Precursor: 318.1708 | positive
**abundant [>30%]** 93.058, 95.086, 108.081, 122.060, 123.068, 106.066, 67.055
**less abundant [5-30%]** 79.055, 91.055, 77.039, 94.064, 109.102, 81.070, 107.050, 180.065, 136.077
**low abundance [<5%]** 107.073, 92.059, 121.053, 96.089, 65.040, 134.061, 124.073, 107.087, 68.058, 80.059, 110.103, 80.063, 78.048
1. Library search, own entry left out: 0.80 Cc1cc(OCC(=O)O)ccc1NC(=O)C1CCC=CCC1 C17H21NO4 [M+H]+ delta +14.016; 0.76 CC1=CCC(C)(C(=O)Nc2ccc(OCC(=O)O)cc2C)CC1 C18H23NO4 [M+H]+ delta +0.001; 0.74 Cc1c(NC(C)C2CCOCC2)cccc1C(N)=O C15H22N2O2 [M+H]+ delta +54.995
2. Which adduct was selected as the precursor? [M+H]+
3. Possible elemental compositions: C18H23NO4 (+2.6 ppm), C8H24FN7O3S (-3.2 ppm), C19H24FNS (+6.9 ppm), C13H21F2N5O2 (-8.9 ppm); 25 CHNOPSFCl formulas within 10 ppm
4. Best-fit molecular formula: C18H23NO4
5. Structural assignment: OC(=O)COc1ccc(NC(=O)CC2CC3CCC2C3)c(C)c1
6. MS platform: Bruker timsTOF Pro 2
7. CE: 60 eV
8. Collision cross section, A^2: 183.9
